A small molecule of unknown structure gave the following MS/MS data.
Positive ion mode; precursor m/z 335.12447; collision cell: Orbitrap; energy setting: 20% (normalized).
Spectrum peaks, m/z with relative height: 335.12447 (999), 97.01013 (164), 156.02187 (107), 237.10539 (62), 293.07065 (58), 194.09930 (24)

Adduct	[M+H]+
Formula	C17H22N2OS2
Smiles	Cc1csc(C(=O)NCC2CCN(Cc3ccsc3)CC2)c1
